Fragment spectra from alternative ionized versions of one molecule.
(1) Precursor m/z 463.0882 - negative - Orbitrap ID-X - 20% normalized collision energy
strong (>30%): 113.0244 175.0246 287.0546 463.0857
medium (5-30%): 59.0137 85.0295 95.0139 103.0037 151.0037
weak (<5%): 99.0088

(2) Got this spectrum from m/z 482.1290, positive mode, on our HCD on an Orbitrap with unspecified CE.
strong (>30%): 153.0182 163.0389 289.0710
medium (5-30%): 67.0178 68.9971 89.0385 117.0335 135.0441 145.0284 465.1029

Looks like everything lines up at 464.0955 from 463.0882 as [M-H]-, 464.0952 from 482.1290 as [M+NH4]+ neutral.
Formula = C21H20O12
Fragments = from the [M-H]- precursor, 287.0546 C15H11O6-, 175.0246 C6H7O6-, 151.0037 C7H3O4-, 113.0244 C5H5O3-, 85.0295 C4H5O2-
Class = Flavonoid glycosides
Np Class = Shikimates and Phenylpropanoids / Flavonoids / Flavanones
Name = Eriodictyol 7-O-glucuronide
Smiles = O=C1CC(c2ccc(O)c(O)c2)Oc2cc(OC3OC(C(=O)O)C(O)C(O)C3O)cc(O)c21
Reported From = Chrysanthemum x morifolium, Chrysanthemum indicum
